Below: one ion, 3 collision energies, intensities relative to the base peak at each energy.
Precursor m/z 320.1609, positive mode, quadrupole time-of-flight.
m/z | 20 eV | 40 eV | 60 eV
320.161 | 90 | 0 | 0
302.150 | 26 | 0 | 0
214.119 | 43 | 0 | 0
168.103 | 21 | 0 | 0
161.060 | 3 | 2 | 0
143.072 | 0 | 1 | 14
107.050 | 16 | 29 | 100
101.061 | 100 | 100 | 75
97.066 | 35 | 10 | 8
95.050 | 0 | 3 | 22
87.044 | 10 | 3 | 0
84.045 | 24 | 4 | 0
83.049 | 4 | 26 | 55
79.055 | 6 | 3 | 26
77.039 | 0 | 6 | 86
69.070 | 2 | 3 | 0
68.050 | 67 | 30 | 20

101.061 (C5H9O2+) dominates at low energy and 107.050 (C7H7O+) at high energy.
What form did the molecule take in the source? [M+H]+
Which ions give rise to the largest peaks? 302.150 C16H20N3O3+, 214.119 C9H16N3O3+, 107.050 C7H7O+, 101.061 C5H9O2+, 97.066 C6H9O+, 95.050 C6H7O+, 87.044 C4H7O2+, 83.049 C5H7O+
Identify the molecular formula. C16H21N3O4
In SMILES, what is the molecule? OCc1ccc(OCc2cn(CC3(O)CCCOC3)nn2)cc1
Identity: 3-[(4-{[4-(hydroxymethyl)phenoxy]methyl}-1H-1,2,3-triazol-1-yl)methyl]oxan-3-ol
